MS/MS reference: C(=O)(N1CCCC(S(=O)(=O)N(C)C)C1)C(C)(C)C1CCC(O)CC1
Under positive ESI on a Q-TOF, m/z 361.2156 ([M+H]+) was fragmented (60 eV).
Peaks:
minor: [77.039]
intermediate: [67.055, 79.055, 95.086, 123.117]
dominant: [81.071, 84.081]
CCS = 181.4
